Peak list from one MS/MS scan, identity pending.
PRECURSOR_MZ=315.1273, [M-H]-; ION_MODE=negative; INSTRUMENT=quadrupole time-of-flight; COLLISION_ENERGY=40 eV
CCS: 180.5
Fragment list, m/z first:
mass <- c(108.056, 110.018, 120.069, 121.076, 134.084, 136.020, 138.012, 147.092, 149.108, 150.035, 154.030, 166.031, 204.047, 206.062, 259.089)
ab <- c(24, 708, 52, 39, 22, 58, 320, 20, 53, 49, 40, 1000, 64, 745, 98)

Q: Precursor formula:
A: C16H16FN4O2-
Q: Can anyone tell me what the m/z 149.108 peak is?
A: C9H13N2-
Q: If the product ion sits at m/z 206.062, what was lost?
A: C5H7N3
Q: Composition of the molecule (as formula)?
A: C16H17FN4O2
Q: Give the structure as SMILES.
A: O=C(c1ccc(O)c(F)c1)N1CCC(n2cc(C3CC3)nn2)C1
Q: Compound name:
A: 4-[3-(4-cyclopropyl-1H-1,2,3-triazol-1-yl)pyrrolidine-1-carbonyl]-2-fluorophenol
